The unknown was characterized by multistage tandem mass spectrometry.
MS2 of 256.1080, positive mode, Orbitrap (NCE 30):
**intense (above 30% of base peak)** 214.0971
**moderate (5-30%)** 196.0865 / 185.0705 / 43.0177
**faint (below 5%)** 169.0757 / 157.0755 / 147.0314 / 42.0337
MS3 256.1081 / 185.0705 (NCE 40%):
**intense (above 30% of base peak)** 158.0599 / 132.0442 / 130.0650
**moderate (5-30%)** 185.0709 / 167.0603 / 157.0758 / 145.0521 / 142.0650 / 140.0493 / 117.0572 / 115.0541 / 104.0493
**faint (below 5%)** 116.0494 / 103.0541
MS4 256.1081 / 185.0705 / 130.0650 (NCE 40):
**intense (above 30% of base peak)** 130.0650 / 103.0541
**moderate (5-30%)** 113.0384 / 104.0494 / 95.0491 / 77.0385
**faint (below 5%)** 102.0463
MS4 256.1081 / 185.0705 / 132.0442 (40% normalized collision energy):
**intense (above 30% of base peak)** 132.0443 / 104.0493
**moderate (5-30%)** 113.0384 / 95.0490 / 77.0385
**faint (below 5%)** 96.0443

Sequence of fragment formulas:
C14H14N3O2+, minus C3H5NO gives C11H9N2O+, minus C2HNO gives C9H8N+
C14H14N3O2+, minus C3H5NO gives C11H9N2O+, minus C3H3N gives C8H6NO+
ADDUCT: [M+H]+
FORMULA: C14H13N3O2
SMILES: C1C(C#N)C2(CN1C(C)=O)C(=O)Nc1ccccc12
